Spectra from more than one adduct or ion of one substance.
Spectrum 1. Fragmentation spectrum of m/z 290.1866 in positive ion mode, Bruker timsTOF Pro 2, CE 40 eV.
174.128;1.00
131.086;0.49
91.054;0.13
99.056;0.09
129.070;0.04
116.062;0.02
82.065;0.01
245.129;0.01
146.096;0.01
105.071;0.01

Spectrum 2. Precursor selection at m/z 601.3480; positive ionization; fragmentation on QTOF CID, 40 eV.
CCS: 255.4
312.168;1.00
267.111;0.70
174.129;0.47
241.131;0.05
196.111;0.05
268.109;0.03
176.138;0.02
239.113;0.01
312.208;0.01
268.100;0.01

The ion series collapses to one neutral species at 289.1793 from 290.1866 as [M+H]+, 289.1794 from 601.3480 as [2M+Na]+.
1. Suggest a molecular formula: C16H23N3O2
2. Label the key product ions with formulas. from the [2M+Na]+ precursor, 312.168 C16H23N3NaO2+, 267.111 C14H16N2NaO2+, 241.131 C13H18N2NaO+, 196.111 C12H15NNa+, 174.129 C12H16N+
3. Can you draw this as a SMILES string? CCNC(=O)NC(=O)C(C)N1CCC(c2ccccc2)C1
4. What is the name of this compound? 3-ethyl-1-[2-(3-phenylpyrrolidin-1-yl)propanoyl]urea
